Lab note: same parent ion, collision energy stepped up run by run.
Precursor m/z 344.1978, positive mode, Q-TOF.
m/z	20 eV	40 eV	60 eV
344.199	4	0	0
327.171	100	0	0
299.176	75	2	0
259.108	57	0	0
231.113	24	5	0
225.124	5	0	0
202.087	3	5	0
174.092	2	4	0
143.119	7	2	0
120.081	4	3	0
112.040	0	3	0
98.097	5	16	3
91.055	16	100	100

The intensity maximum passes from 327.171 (C19H23N2O3+) at low energy to 91.055 (C7H7+) at high energy.
Which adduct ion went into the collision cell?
[M+H]+
Which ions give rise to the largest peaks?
327.171 C19H23N2O3+, 299.176 C18H23N2O2+, 259.108 C14H15N2O3+, 231.113 C13H15N2O2+, 98.097 C6H12N+, 91.055 C7H7+
State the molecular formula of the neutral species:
C19H25N3O3
Elucidated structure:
NC(=O)CN(C(=O)C1CC(=O)N(Cc2ccccc2)C1)C1CCCC1
Molecule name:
2-[1-(1-benzyl-5-oxopyrrolidin-3-yl)-N-cyclopentylformamido]acetamide
